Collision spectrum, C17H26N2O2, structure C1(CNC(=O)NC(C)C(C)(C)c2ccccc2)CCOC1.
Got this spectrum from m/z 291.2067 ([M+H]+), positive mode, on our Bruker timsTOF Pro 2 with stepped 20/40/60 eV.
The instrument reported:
mass/charge	Rel. Int.	annotation
85.0662	103	C5H9O+
91.0553	225
102.0925	999	C5H12NO+
105.0709	181	C8H9+
145.0984	34	C6H13N2O2+
147.1176	47	C11H15+
291.2077	388	C17H27N2O2+
Ion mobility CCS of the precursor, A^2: 166.7
